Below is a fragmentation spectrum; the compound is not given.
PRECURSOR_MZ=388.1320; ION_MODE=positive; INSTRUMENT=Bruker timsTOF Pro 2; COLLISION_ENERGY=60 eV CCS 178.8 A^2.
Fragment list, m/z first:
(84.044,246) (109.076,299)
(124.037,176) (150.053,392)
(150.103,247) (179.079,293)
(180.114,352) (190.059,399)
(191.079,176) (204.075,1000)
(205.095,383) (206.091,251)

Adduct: [M+H]+
Fragments: 205.095 C9H12F3N2+, 204.075 C8H9F3N3+, 191.079 C8H10F3N2+, 180.114 C9H14N3O+, 179.079 C7H10F3N2+, 109.076 C6H9N2+, 84.044 C4H6NO+
Formula: C14H21F4N3O3S
Smiles: FCCCS(=O)(=O)N1CCOCC1c1c(C)nn(CC(F)(F)F)c1C
